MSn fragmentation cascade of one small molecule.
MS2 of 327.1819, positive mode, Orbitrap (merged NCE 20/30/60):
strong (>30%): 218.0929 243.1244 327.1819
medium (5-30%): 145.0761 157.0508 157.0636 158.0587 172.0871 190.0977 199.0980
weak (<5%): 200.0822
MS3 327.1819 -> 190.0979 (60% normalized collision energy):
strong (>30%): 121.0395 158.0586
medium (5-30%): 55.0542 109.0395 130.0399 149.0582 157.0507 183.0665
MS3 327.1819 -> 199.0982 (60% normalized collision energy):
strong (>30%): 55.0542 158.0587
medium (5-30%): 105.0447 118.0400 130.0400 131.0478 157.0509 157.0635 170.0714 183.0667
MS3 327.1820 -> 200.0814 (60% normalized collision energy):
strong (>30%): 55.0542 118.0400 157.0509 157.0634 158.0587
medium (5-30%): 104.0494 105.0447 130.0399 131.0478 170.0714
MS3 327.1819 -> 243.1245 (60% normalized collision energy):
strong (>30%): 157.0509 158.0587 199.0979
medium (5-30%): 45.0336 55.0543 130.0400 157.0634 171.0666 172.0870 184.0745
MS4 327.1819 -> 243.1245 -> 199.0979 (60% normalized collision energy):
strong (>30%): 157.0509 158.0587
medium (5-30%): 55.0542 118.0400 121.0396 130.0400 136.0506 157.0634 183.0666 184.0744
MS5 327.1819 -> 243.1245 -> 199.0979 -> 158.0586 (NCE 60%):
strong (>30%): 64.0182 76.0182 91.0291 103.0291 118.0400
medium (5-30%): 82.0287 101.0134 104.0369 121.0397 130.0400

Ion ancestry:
C18H23N4O2+ -(C7H12O2)-> C11H11N4+
C18H23N4O2+ -(C7H13NO)-> C11H10N3O+
C18H23N4O2+ -(C5H8O)-> C13H15N4O+ -(C2H4O)-> C11H11N4+ -(C3H5)-> C8H6N4+
Adduct	[M+H]+
Formula	C18H22N4O2
Smiles	O=C(c1ccnc2nc(CC3CC3)[nH]c12)N1CCOCC12CCC2
